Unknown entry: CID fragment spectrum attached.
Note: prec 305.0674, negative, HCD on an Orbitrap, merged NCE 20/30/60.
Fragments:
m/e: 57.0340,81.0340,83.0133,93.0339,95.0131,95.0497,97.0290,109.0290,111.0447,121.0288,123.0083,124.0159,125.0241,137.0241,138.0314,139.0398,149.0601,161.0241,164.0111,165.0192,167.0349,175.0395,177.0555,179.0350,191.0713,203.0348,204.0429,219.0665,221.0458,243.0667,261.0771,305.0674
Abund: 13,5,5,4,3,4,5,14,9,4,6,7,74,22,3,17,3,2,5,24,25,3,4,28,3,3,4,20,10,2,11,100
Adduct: [M-H]-
Formula: C15H14O7
Smiles: Oc1cc(O)c2c(c1)OC(c1cc(O)c(O)c(O)c1)C(O)C2
Name: (+)-Gallocatechin
